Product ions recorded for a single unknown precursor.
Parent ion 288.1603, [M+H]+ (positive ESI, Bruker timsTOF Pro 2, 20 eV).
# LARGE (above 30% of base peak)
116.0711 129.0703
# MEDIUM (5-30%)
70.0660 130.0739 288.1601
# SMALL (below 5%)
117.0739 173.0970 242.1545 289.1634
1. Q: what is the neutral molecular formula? C17H21NO3
2. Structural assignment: O=C(O)C1CCCN1C(=O)CC1CCc2ccccc2C1
